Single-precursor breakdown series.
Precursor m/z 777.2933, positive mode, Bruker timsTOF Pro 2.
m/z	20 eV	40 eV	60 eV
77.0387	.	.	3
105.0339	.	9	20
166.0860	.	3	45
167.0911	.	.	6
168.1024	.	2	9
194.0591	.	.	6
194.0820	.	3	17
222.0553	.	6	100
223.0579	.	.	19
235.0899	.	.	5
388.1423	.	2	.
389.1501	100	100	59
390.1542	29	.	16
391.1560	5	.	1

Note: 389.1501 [C23H21N2O4+] is the top peak at low CE, replaced by 222.0553 [C14H8NO2+] once the energy is high.
adduct: [2M+H]+
fragments: 389.1501 C23H21N2O4+, 222.0553 C14H8NO2+, 194.0820 C10H12NO3+, 166.0860 C9H12NO2+, 105.0339 C7H5O+
formula: C23H20N2O4
smiles: COc1ccc(N(C)C(=O)c2ccc3noc(-c4ccccc4)c3c2)cc1OC
name: N-(3,4-dimethoxyphenyl)-N-methyl-3-phenyl-2,1-benzoxazole-5-carboxamide
